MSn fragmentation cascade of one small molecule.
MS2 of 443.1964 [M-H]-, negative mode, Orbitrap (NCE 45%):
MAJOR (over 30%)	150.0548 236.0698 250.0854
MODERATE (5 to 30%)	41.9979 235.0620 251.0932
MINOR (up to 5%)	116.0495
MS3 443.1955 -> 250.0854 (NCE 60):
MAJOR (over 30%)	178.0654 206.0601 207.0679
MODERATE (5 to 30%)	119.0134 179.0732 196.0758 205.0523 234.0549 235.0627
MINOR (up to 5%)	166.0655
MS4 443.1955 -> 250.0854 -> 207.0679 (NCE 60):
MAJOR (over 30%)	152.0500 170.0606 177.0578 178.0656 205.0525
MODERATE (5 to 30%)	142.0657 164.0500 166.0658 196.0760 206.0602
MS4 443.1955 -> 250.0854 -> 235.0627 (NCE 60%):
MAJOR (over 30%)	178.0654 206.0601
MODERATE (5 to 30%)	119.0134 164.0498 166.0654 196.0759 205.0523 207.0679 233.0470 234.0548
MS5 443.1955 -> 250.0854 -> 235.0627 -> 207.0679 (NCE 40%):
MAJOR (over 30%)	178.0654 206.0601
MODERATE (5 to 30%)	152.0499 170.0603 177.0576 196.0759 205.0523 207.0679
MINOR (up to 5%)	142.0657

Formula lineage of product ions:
C27H27N2O4- -(C11H15NO2)-> C16H12NO2- -(C2H3O)-> C14H9NO-
C27H27N2O4- -(C11H15NO2)-> C16H12NO2- -(CH3)-> C15H9NO2- -(CO)-> C14H9NO-
Which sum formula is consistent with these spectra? C27H28N2O4. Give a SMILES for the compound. C(C)Oc1ccc(C(CNC(=O)c2cccc(OC)c2)c2c[nH]c3ccccc23)cc1OC.
